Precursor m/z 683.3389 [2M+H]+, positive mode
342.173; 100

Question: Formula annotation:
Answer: C18H20FN5O
Question: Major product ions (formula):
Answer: 342.173 C18H21FN5O+
Question: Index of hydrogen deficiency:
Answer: 11
Question: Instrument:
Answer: Bruker timsTOF Pro 2
Question: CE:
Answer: 40 eV
Question: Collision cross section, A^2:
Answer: 238.7
